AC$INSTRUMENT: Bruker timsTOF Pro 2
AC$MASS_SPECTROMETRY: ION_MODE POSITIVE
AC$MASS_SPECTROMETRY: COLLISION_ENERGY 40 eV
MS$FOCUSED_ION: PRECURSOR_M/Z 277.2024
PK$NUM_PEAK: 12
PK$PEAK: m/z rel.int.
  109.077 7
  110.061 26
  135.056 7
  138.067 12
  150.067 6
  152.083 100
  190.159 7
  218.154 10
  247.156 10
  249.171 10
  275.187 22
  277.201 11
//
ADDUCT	[M+H]+
FORMULA	C15H24N4O
SMILES	Nc1nc(O)cc(C2CCN(CCCC3CCC3)C2)n1
